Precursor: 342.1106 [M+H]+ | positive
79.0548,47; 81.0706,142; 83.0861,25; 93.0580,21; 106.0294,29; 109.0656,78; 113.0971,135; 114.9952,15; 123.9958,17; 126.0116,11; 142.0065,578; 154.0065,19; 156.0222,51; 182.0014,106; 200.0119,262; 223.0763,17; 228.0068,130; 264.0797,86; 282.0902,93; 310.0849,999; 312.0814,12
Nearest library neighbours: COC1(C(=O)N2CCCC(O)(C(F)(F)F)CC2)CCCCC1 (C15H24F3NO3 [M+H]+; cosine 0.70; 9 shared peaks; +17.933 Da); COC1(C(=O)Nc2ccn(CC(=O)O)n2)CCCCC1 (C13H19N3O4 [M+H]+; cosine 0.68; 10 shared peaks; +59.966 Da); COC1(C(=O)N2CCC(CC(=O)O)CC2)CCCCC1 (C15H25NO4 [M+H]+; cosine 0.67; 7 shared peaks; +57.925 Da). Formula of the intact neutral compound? C16H20ClNO5. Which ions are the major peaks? 310.0849 C15H17ClNO4+; 282.0902 C14H17ClNO3+; 228.0068 C9H7ClNO4+; 200.0119 C8H7ClNO3+; 182.0014 C8H5ClNO2+; 142.0065 C6H5ClNO+; 113.0971 C7H13O+; 81.0706 C6H9+. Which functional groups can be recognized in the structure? carboxylic acid, amide, methoxy, benzene ring, aryl chloride. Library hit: 2-[2-chloro-4-(1-methoxycyclohexaneamido)phenoxy]acetic acid. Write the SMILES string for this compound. OC(=O)COc1ccc(NC(=O)C2(OC)CCCCC2)cc1Cl. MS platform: Bruker timsTOF Pro 2. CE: 20/40/60 eV combined. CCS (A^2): 184.9.
